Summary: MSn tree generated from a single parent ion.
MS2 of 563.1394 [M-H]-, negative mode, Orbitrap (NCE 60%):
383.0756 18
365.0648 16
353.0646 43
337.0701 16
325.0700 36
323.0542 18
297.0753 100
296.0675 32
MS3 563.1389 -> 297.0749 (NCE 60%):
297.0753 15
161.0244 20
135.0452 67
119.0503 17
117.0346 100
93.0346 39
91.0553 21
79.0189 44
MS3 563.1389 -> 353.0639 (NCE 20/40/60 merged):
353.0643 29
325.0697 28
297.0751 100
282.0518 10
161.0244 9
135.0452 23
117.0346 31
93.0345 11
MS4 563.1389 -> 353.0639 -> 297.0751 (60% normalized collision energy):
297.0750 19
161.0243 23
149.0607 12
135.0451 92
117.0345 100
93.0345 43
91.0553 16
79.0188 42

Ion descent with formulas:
C26H27O14- -(C9H14O9)-> C17H13O5-
C26H27O14- -(C7H14O7)-> C19H13O7- -(C2O2)-> C17H13O5-
Formula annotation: C26H28O14
Classification: Phenylpropanoids and polyketides > Flavonoids > Flavonoid glycosides
Name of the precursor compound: Schaftoside
What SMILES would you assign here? O=c1cc(-c2ccc(O)cc2)oc2c(C3OCC(O)C(O)C3O)c(O)c(C3OC(CO)C(O)C(O)C3O)c(O)c12
